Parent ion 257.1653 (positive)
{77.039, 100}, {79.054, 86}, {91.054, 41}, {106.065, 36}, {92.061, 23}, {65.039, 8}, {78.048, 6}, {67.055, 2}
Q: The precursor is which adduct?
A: [M+H-NH3]+
Q: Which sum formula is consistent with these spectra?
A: C16H23N3O
Q: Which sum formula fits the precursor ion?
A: C16H21N2O+
Q: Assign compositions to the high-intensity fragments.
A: 91.054 C7H7+; 79.054 C6H7+; 77.039 C6H5+
Q: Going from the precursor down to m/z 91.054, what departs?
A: C9H14N2O
Q: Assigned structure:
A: Cc1cnc(C(=O)NC2CCC3(CC2)CC3N)cc1C
Q: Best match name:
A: N-{1-aminospiro[2.5]octan-6-yl}-4,5-dimethylpyridine-2-carboxamide
Q: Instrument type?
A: Bruker timsTOF Pro 2
Q: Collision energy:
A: 60 eV
Q: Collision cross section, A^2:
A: 165.4
